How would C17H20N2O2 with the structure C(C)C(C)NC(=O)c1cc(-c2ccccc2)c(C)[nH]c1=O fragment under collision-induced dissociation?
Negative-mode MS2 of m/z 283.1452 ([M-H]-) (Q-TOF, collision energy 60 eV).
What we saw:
    101.0392 -> I=9
    115.0539 -> I=4
    140.0490 -> I=8
    141.0696 -> I=11
    142.0651 -> I=23
    166.0682 -> I=9
    168.0464 -> I=100
    169.0669 -> I=3
    181.0757 -> I=9
    182.0614 -> I=13
    184.0783 -> I=30
    185.0703 -> I=10
Ion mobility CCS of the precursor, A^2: 256.7
